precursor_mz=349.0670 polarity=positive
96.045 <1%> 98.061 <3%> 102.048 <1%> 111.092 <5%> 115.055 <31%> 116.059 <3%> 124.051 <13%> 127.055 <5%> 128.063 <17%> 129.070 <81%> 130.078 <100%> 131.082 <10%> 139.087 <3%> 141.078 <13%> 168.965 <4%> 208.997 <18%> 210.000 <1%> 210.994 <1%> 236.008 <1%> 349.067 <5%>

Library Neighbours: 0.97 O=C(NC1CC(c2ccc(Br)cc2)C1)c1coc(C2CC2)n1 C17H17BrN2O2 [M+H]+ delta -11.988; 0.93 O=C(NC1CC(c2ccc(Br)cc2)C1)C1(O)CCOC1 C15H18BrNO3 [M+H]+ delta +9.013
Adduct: [M+H]+
Neutral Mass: 348.0586
Formula: C15H17BrN4O
Groups: amide; benzene ring; aryl bromide
Smiles: Cc1c(C(=O)NC2CC(c3ccc(Br)cc3)C2)nnn1C
Instrument: Bruker timsTOF Pro 2
Collision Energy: 20/40/60 eV combined
Ccs: 185.4
